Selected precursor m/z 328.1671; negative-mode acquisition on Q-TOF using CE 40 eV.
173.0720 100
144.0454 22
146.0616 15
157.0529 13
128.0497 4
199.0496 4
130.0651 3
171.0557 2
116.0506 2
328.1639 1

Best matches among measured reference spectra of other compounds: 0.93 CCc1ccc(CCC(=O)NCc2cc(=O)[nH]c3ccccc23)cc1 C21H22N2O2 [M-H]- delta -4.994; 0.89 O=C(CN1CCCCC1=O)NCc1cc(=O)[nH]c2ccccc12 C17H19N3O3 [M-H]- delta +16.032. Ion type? [M-H]-. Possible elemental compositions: C18H23N3O3 (+1.3 ppm), C15H30ClF2NS (-3.6 ppm), C14H19N9O (+9.5 ppm); 35 CHNOPSFCl formulas within 10 ppm. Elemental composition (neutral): C18H23N3O3. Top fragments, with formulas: 173.0720 C10H9N2O-, 157.0529 C10H7NO-, 146.0616 C9H8NO-, 144.0454 C9H6NO-, 128.0497 C9H6N-. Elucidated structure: O=C(NCCC1CCCCO1)NCc1cc(=O)[nH]c2ccccc12.
